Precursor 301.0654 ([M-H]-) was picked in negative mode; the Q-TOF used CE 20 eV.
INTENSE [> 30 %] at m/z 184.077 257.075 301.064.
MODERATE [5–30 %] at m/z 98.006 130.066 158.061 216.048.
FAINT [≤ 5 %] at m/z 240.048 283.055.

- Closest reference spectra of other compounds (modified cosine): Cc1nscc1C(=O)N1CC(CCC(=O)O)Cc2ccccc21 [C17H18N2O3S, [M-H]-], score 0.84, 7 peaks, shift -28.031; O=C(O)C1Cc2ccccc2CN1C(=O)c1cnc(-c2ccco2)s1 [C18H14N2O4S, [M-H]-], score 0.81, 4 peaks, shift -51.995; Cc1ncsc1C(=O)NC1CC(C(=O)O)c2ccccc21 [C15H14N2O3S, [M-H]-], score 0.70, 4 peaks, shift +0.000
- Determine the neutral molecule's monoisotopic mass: 302.0725
- Which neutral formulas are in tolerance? C15H14N2O3S (+0.5 ppm), C13H16F2N2S2 (+1.3 ppm), C12H12F2N2O5 (+4.1 ppm), C17H15ClO3 (+5.6 ppm), C8H14F3N4O3P (-9.6 ppm); 60 CHNOPSFCl formulas within 10 ppm
- Composition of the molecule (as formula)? C15H14N2O3S
- Determine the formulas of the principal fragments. 257.075 C14H13N2OS-; 158.061 C10H8NO-; 98.006 C4H4NS-
- SMILES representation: c1(C(=O)N2Cc3ccccc3CC2C(=O)O)csnc1C
